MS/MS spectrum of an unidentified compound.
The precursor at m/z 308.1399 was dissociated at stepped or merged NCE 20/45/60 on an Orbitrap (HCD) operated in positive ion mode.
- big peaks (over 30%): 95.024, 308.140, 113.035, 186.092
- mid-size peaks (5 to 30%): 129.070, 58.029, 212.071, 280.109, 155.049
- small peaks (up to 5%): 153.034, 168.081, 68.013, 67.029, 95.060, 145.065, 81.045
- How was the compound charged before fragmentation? [M+H]+
- Provide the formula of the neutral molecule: C18H17N3O2
- 2D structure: c1ncn2c1C(O)(c1ccc3cc(C(=O)NC)ccc3c1)CC2
- Putative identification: Orteronel
